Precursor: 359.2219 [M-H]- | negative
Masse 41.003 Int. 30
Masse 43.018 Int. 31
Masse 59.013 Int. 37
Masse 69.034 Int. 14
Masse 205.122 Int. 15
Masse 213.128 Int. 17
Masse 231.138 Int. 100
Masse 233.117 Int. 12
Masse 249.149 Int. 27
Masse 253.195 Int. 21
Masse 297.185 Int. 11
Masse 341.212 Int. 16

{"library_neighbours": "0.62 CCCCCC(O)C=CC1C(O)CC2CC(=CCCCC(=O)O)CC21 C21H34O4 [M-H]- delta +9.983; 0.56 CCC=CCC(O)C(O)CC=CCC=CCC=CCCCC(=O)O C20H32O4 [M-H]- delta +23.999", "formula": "C22H32O4", "fragments": "341.212 C22H29O3-; 253.195 C19H25-; 249.149 C15H21O3-; 231.138 C15H19O2-; 213.128 C15H17O-; 59.013 C2H3O2-; 43.018 C2H3O-; 41.003 C2HO-", "class": "Eicosanoids", "name": "Iloprost", "smiles": "C(=CC1C(O)CC2CC(=CCCCC(=O)O)CC21)C(O)C(C)CC#CC", "instrument": "Orbitrap ID-X", "collision_energy": "45% (normalized)"}
